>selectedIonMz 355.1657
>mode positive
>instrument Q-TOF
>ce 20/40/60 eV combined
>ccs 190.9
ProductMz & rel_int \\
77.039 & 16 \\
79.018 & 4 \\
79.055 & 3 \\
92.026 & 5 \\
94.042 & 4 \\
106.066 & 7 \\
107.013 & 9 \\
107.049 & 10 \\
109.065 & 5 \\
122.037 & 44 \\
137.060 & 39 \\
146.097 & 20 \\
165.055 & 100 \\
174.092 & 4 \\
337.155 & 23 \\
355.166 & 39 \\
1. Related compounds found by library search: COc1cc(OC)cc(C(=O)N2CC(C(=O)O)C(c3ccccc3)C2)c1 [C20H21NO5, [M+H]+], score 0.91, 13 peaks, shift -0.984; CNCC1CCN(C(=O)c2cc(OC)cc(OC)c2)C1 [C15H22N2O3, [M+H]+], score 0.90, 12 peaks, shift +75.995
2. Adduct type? [M+H]+
3. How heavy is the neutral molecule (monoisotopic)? 354.1580
4. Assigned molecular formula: C20H22N2O4
5. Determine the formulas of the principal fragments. 337.155 C20H21N2O3+, 165.055 C9H9O3+, 146.097 C10H12N+, 137.060 C8H9O2+, 122.037 C7H6O2+, 107.049 C7H7O+, 107.013 C6H3O2+, 77.039 C6H5+
6. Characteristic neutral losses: H2O (water) to 337.155
7. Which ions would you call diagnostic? 77.039 = phenyl
8. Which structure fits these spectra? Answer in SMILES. COc1cc(OC)cc(C(=O)NC2CCCN(c3ccccc3)C2=O)c1
